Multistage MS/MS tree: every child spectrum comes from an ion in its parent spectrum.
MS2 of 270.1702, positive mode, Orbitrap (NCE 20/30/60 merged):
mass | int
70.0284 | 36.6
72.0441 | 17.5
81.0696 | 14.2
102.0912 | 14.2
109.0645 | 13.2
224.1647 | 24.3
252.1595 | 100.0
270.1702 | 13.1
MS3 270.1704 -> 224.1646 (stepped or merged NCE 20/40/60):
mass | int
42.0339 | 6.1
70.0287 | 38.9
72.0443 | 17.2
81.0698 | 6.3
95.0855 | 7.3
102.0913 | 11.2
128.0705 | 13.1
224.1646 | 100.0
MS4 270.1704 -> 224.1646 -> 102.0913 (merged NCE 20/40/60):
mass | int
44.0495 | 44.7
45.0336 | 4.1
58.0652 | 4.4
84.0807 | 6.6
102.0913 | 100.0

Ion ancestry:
C14H24NO4+ -(CH2O2)-> C13H22NO2+ -(C8H10O)-> C5H12NO+
1. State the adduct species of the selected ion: [M+H]+
2. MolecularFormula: C14H23NO4
3. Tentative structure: CC1COCCN1C(=O)CC1(CC(=O)O)CCCC1
